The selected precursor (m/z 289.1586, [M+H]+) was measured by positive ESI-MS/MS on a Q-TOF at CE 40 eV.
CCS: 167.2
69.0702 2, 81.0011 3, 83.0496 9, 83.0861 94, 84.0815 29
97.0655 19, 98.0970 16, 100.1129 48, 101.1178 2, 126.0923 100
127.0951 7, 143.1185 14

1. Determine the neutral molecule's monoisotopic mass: 288.1508
2. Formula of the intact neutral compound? C13H24N2O3S
3. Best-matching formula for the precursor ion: C13H25N2O3S+
4. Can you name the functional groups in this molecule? sulfone, urea, pyrrolidine
5. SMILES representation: CC1(C)CCN(C(=O)NCC2(CS(C)(=O)=O)CC2)C1
6. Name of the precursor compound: N-{[1-(methanesulfonylmethyl)cyclopropyl]methyl}-3,3-dimethylpyrrolidine-1-carboxamide
